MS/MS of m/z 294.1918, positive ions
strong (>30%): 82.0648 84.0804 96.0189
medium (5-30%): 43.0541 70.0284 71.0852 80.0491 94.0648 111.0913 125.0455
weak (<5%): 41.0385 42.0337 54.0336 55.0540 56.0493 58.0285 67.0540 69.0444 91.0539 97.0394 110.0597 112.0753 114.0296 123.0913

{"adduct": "[M+H]+", "candidate_formulas": "C14H31NOS2 (-0.6 ppm), C9H24ClN9 (+0.7 ppm), C14H23N5O2 (-2.2 ppm), C13H27NO6 (+2.3 ppm)", "formula": "C14H23N5O2", "rdbe": "6", "smiles": "CC(C)C(C)NC(=O)C1CCN(C(=O)c2cn[nH]n2)CC1", "instrument": "Orbitrap ID-X", "collision_energy": "60% (normalized)"}
